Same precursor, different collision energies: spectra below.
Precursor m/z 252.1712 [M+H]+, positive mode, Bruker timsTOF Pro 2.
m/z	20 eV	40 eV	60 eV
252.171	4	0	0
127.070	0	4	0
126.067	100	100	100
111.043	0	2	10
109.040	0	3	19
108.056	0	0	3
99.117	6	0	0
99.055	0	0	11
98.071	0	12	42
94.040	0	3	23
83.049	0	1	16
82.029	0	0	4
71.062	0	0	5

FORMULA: C13H21N3O2
SMILES: CCCC(CCC)C(=O)Nc1nccn(C)c1=O
